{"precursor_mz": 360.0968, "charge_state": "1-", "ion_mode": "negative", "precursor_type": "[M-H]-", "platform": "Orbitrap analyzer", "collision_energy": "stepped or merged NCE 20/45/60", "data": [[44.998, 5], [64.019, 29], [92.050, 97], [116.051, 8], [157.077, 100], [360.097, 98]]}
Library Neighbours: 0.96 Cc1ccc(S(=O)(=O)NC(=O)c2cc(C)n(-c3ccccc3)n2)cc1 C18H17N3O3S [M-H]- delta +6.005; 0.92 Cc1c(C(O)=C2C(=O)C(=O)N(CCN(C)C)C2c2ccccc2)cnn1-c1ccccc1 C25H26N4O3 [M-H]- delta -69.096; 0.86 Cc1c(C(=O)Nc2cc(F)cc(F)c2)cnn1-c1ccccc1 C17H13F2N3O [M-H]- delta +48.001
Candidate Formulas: C18H14F3N3O2 (+0.7 ppm), C20H18ClF2NO (-1.2 ppm), C13H17F6N3S (-1.8 ppm); 49 CHNOPSFCl formulas within 5 ppm
Formula: C18H14F3N3O2
Groups: amide, benzene ring, pyrazole, aryl fluoride
Smiles: Cc1cc(C(=O)Nc2ccc(OC(F)F)c(F)c2)nn1-c1ccccc1
Name: N-[4-(difluoromethoxy)-3-fluorophenyl]-5-methyl-1-phenyl-1H-pyrazole-3-carboxamide
